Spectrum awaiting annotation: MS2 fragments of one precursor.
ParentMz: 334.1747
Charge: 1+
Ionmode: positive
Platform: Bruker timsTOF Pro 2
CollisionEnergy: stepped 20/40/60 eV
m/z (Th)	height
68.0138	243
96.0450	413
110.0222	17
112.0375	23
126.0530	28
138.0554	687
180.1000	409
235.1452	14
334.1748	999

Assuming [M+H]+, subtracting the adduct gives 334.1747 - 1.0073 = 333.1674 Da for the neutral.
Accurate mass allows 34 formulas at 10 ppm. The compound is C15H22F3N3O2 (+3.0 ppm, 5 rings plus double bonds).
Main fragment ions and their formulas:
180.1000 C8H13F3N+, loss of C7H10N2O2
138.0554 C7H8NO2+, loss of C8H15F3N2
Fragment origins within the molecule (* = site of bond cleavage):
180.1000 *CC1CCN(CC(F)(F)F)CC1
138.0554 *C(=O)c1c(CC)noc1C
Identification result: 3-ethyl-5-methyl-N-{[1-(2,2,2-trifluoroethyl)piperidin-4-yl]methyl}-1,2-oxazole-4-carboxamide (C15H22F3N3O2) with SMILES CCc1noc(C)c1C(=O)NCC1CCN(CC(F)(F)F)CC1.
